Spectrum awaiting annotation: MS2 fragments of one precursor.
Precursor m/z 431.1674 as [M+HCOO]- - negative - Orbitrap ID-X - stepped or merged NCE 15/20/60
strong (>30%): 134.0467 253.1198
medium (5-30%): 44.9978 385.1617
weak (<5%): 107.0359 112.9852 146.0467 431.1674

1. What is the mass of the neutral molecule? 386.1703
2. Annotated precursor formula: C19H23N6O6-
3. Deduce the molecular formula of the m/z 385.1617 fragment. C18H21N6O4-
4. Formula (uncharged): C18H22N6O4
5. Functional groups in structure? alcohol; aniline nitrogen; benzene ring; imidazole; pyrimidine
6. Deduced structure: Nc1ccc(CCNc2ncnc3c2ncn3C2OC(CO)C(O)C2O)cc1
7. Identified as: APNEA
